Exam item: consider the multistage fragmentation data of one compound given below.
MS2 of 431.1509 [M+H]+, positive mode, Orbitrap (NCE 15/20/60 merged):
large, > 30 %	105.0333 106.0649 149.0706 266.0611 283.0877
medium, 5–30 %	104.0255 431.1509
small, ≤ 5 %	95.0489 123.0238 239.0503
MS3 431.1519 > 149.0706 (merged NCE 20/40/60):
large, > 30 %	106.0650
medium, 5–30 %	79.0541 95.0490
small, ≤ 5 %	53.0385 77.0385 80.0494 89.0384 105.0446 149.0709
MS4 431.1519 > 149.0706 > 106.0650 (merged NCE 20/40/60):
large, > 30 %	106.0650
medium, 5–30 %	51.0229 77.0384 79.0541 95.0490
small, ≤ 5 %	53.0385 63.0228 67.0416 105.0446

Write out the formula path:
C24H20FN4O3+ -(C16H11FN2O2)-> C8H9N2O+ -(CHNO)-> C7H8N+
{"formula": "C24H19FN4O3", "smiles": "NC(=O)Nc1ccc(CNC(=O)c2ccccc2-c2ncc(-c3ccc(F)cc3)o2)cc1"}
